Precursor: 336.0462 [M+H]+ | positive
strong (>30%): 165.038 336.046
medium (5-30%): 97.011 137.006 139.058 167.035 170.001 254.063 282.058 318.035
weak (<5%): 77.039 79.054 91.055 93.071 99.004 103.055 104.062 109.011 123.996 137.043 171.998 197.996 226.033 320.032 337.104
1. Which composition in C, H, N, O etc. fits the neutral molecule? C16H14ClNO3S
2. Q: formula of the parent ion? C16H15ClNO3S+
3. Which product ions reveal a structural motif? 77.039 = phenyl
4. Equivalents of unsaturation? 10
5. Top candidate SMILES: O=C(O)c1ccc(Cl)c(NC(=O)c2cc3c(s2)CCCC3)c1
6. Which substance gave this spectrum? 4-chloro-3-(4,5,6,7-tetrahydro-1-benzothiophene-2-amido)benzoic acid
7. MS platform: Bruker timsTOF Pro 2
8. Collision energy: 20/40/60 eV combined
9. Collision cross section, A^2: 178.5
